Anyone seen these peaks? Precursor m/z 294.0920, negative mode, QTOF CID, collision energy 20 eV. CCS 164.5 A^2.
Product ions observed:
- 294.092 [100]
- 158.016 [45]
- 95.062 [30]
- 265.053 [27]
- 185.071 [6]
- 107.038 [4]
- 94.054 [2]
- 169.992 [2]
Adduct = [M-H]-
Formula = C13H17N3O3S
Smiles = CCOc1ccccc1NS(=O)(=O)c1c(C)n[nH]c1C
